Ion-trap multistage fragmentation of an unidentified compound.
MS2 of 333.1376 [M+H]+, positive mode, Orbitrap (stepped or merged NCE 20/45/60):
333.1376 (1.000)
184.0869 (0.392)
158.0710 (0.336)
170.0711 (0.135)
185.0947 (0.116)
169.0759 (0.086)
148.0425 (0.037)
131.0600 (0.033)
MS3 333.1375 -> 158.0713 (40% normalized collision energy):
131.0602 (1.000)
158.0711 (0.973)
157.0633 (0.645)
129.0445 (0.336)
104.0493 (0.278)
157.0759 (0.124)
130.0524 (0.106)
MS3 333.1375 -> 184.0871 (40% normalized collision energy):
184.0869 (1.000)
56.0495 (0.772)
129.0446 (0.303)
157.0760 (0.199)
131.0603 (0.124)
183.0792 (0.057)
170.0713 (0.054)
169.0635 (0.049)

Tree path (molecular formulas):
C16H21N4O2S+ -(C7H13NO2S)-> C9H8N3+
C16H21N4O2S+ -(C5H11NO2S)-> C11H10N3+
1. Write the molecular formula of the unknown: C16H20N4O2S
2. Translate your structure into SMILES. CN(CC1CN(c2ncnc3ccccc23)C1)S(=O)(=O)C1CC1
3. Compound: N-methyl-N-{[1-(quinazolin-4-yl)azetidin-3-yl]methyl}cyclopropanesulfonamide
